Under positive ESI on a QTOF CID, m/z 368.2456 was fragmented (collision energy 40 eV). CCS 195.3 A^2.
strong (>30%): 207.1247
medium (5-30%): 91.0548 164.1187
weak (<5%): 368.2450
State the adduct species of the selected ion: [M+H]+. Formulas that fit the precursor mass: C13H31ClFN9 (+2.2 ppm), C21H29N5O (+3.0 ppm), C19H39Cl2NO (-6.9 ppm); 23 CHNOPSFCl formulas within 10 ppm. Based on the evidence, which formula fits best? C21H29N5O. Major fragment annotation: 207.1247 C10H15N4O+; 164.1187 C9H14N3+; 91.0548 C7H7+. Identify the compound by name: 3-ethyl-3-phenyl-N-[3-(propan-2-yl)-5H,6H,7H,8H-[1,2,4]triazolo[4,3-a]pyridin-6-yl]azetidine-1-carboxamide. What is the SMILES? CCC1(c2ccccc2)CN(C(=O)NC2CCc3nnc(C(C)C)n3C2)C1.
